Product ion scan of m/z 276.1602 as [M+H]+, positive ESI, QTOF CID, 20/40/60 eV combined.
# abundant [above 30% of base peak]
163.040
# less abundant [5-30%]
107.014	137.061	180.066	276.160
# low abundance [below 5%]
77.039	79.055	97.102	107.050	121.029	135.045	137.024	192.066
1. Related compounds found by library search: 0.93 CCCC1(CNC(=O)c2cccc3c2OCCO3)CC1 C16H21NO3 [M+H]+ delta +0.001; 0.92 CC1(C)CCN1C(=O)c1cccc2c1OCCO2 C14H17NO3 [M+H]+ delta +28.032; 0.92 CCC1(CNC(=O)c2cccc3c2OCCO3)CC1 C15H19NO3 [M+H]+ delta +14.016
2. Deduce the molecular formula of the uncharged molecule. C16H21NO3
3. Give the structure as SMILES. C1(CNC(=O)c2cccc3c2OCCO3)(C(C)C)CC1
